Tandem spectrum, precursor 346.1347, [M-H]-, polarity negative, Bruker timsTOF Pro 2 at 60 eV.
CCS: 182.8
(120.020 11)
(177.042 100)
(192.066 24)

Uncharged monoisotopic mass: 347.1416. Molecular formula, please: C16H21N5O2S. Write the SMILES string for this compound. CC(Cc1ccsc1)N(C)Cc1nc2c(=O)n(C)c(=O)n(C)c2[nH]1.
